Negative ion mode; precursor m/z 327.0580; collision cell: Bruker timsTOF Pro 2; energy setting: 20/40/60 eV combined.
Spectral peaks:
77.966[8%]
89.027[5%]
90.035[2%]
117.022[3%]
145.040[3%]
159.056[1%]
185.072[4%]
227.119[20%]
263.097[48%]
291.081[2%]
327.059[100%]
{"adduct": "[M-H]-", "precursor_ion": "C14H16ClN2O3S-", "formula": "C14H17ClN2O3S", "smiles": "NS(=O)(=O)c1ccc(C(=O)N2CCC(C3CC3)C2)cc1Cl"}
